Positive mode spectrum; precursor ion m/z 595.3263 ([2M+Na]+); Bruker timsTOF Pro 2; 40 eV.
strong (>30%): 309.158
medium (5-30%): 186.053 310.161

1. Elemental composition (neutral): C17H22N2O2
2. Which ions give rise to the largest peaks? 309.158 C17H22N2NaO2+; 186.053 C9H9NNaO2+
3. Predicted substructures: amide; pyridine
4. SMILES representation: CCc1nc(O)c(C(=O)N2CC=CC23CCCC3)cc1C
5. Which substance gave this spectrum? 3-{1-azaspiro[4.4]non-3-ene-1-carbonyl}-6-ethyl-5-methylpyridin-2-ol
